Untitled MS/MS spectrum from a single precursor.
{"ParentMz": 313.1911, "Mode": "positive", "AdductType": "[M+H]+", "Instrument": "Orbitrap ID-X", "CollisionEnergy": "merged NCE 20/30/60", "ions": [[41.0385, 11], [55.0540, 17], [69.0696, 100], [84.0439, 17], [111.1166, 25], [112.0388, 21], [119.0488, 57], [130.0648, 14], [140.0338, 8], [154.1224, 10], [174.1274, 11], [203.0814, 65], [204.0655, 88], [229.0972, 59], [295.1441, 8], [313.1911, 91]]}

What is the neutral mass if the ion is [M+H]+? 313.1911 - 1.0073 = 312.1838 Da.
Neutral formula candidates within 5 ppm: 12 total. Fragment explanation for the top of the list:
C19H24N2O2 +0.1 ppm, 80%
C10H26FN6O2P -0.2 ppm, 63%
C9H22F2N8O2 +1.4 ppm, 62%
C12H24N8S -2.1 ppm, 61%
Top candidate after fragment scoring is C19H24N2O2 at +0.1 ppm with RDBE 9.
Interpretation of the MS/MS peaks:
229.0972 C13H13N2O2+, loss of C6H12
203.0814 C11H11N2O2+, loss of C8H14
130.0648 C9H8N+, loss of C10H17NO2
119.0488 C8H7O+, loss of C11H18N2O
111.1166 C8H15+, loss of C11H10N2O2
84.0439 C4H6NO+, loss of C15H19NO
69.0696 C5H9+, loss of C14H16N2O2
55.0540 C4H7+, loss of C15H18N2O2
41.0385 C3H5+, loss of C16H20N2O2
Fragment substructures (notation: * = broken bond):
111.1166 *C(C)CC(C)CC(*)C
55.0540 *CC(C)C*
All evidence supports C19H24N2O2 with the connectivity Cc1ccc(-c2cc(C(=O)N3C(C)CC(C)CC3C)no2)cc1.
